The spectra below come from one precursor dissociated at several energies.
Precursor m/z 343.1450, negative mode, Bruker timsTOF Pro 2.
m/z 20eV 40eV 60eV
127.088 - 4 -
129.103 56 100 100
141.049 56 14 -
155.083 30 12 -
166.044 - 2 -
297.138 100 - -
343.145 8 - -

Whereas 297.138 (C13H21N4O2S-) is the most intense fragment under gentle conditions, 129.103 (C6H13N2O-) prevails under harsh ones.
What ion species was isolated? [M+HCOO]-. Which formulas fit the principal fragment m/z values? 297.138 C13H21N4O2S-, 155.083 C7H11N2O2-, 141.049 C6H9N2S-, 129.103 C6H13N2O-. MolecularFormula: C13H22N4O2S. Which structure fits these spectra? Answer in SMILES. CCc1nc(CNC(=O)NCC(=O)NCC(C)C)cs1.
